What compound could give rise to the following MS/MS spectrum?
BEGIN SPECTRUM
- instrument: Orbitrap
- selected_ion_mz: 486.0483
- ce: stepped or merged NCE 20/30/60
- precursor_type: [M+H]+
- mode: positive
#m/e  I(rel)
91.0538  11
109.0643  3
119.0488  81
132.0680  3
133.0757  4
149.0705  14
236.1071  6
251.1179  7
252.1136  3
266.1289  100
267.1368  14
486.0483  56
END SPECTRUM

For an [M+H]+ ion, the uncharged species has mass 486.0483 - 1.0073 = 485.0410 Da.
Elemental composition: C22H20BrN3O3S, +0.3 ppm, RDBE 14.
Candidate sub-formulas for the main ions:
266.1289 C16H16N3O+, loss of C6H5BrO2S
251.1179 C16H15N2O+, loss of C6H6BrNO2S
236.1071 C16H14NO+, loss of C6H7BrN2O2S
133.0757 C8H9N2+, loss of C14H12BrNO3S
132.0680 C8H8N2+, loss of C14H13BrNO3S
119.0488 C8H7O+, loss of C14H14BrN3O2S
91.0538 C7H7+, loss of C15H14BrN3O3S
Bond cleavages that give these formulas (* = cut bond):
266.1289 *NN=C(C)c1ccc(NC(=O)c2ccccc2C)cc1
251.1179 *N=C(C)c1ccc(NC(=O)c2ccccc2C)cc1
119.0488 *C(=O)c1ccccc1C
91.0538 *c1ccccc1C
Verdict: CC(=NNS(=O)(=O)c1ccc(Br)cc1)c1ccc(NC(=O)c2ccccc2C)cc1 (formula C22H20BrN3O3S).
